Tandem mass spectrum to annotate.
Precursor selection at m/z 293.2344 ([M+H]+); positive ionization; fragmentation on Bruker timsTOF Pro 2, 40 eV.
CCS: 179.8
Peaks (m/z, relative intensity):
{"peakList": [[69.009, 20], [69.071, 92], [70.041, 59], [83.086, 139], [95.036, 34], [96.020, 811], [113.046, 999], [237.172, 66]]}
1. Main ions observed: 113.046 C3H5N4O+; 96.020 C3H2N3O+; 83.086 C6H11+
2. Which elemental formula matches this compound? C16H28N4O
3. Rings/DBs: 5
4. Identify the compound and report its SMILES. CC1(CNC(=O)c2ncn(C(C)(C)C)n2)CCCCCC1
